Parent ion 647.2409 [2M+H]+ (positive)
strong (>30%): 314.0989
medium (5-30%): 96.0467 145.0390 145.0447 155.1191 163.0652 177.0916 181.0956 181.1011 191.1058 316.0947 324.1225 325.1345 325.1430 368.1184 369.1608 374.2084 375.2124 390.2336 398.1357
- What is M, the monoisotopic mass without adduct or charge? 323.1182
- Proposed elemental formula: C17H14FN5O
- Major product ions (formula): 163.0652 C9H8FN2+, 145.0390 C8H5N2O+
- Which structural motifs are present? amide; aniline nitrogen; nitrile; benzene ring; pyridine; aryl fluoride
- Inferred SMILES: N#Cc1c(F)cccc1NCCNC(=O)c1c[nH]c2ncccc12
- Which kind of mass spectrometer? Bruker timsTOF Pro 2
- CE: 20/40/60 eV combined
- Collision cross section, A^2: 242.3
